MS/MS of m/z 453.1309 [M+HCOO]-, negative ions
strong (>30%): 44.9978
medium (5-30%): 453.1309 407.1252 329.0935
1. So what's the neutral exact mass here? 408.1340
2. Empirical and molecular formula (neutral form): C21H25ClO6
3. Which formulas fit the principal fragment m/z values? 407.1252 C21H24ClO6-; 329.0935 C19H18ClO3-
4. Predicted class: Organic oxygen compounds > Organooxygen compounds > Carbohydrates and carbohydrate conjugates
5. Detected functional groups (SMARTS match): alcohol; benzene ring; aryl chloride
6. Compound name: Dapagliflozin
7. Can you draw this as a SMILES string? CCOc1ccc(Cc2cc(C3OC(CO)C(O)C(O)C3O)ccc2Cl)cc1
8. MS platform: Orbitrap ID-X
9. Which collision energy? NCE 15
